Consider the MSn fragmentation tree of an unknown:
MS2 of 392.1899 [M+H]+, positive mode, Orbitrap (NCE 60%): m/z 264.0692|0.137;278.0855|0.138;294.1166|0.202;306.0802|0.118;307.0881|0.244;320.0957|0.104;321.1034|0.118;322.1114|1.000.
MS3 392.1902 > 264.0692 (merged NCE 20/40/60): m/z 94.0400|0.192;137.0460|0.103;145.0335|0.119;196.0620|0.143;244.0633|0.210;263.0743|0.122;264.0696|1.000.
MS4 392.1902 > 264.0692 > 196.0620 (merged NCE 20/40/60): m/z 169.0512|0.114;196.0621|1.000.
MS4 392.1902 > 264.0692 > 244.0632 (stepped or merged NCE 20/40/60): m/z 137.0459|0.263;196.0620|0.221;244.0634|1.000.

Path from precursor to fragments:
C19H24F2N5O2+ -(C8H16O)-> C11H8F2N5O+ -(FH)-> C11H7FN5O+
Candidate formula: C19H23F2N5O2. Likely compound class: Organoheterocyclic compounds > Pteridines and derivatives. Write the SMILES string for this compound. CC(C)CCN1c2nc(Nc3cc(F)c(O)c(F)c3)ncc2N(C)C(=O)C1C. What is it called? BI-D1870.
